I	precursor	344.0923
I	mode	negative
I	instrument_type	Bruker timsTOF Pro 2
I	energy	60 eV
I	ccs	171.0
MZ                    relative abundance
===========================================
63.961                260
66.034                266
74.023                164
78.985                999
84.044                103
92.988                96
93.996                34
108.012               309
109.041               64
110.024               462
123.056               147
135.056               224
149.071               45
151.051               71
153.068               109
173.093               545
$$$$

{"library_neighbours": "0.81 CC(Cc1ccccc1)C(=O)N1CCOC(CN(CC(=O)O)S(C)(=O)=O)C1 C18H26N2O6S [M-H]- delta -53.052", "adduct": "[M-H]-", "neutral_mass": "345.0995", "formula": "C13H19N3O6S", "diagnostic_ions": "74.023 = glycinate", "groups": "carboxylic acid; amide; sulfonamide; morpholine", "smiles": "C(=O)(O)CN(CC1CN(C(=O)c2ccc[nH]2)CCO1)S(C)(=O)=O", "name": "2-(N-{[4-(1H-pyrrole-2-carbonyl)morpholin-2-yl]methyl}methanesulfonamido)acetic acid"}
